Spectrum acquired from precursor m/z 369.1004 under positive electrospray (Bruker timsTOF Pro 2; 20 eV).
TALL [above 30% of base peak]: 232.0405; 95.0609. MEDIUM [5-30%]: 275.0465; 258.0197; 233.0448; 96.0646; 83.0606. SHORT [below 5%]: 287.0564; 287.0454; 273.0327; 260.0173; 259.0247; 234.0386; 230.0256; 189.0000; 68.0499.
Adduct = [M+H]+
Neutral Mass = 368.0919
Precursor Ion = C15H19Cl2N6O+
Fragments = 275.0465 C10H13Cl2N4O+; 258.0197 C10H10Cl2N3O+; 232.0405 C9H12Cl2N3+; 95.0609 C5H7N2+; 83.0606 C4H7N2+
Formula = C15H18Cl2N6O
Rdbe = 9
Groups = aniline nitrogen, urea, pyridine, piperazine, pyrazole, aryl chloride
Smiles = Cc1n[nH]cc1CNC(=O)N1CCN(c2ncc(Cl)cc2Cl)CC1
